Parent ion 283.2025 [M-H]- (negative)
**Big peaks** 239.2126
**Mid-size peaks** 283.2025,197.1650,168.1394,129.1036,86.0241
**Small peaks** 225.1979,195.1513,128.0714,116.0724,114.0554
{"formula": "C15H28N2O3", "neutral_losses": "CO2 (carbon dioxide) to 239.2126", "smiles": "CCCN(CC(=O)O)CC(=O)NC1CCCC(C)C1C", "name": "2-({[(2,3-dimethylcyclohexyl)carbamoyl]methyl}(propyl)amino)acetic acid", "instrument": "Bruker timsTOF Pro 2", "collision_energy": "40 eV", "ccs": "245.2"}
